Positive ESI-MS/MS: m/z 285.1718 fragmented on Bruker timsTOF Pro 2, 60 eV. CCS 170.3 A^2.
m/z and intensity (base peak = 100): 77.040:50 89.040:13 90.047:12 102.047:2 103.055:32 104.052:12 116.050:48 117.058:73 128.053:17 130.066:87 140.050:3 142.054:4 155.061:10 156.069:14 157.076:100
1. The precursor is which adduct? [M+H]+
2. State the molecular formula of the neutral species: C16H20N4O
3. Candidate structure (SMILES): CC1C(=O)NCCCN1Cc1ccn(-c2ccccc2)n1
